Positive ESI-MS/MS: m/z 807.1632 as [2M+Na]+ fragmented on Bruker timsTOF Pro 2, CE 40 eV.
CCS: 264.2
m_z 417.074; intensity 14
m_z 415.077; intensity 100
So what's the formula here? C18H20N2O4S2.
